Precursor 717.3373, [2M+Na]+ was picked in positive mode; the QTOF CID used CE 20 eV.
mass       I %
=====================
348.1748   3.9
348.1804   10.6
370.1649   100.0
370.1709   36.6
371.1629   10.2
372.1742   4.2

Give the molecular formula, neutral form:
C20H21N5O
